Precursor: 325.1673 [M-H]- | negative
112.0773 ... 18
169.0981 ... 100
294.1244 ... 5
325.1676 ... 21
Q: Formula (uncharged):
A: C18H22N4O2
Q: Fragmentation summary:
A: 294.1244 C17H16N3O2-; 169.0981 C8H13N2O2-; 112.0773 C6H10NO-
Q: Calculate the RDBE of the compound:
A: 10
Q: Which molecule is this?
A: N'1,N1-dimethyl-N1-[(4-phenyl-1H-imidazol-2-yl)methyl]cyclobutane-1,1-dicarboxamide
Q: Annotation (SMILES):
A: CNC(=O)C1(C(=O)N(C)Cc2nc(-c3ccccc3)c[nH]2)CCC1
Q: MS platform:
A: Bruker timsTOF Pro 2
Q: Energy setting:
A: 20 eV
Q: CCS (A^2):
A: 181.2
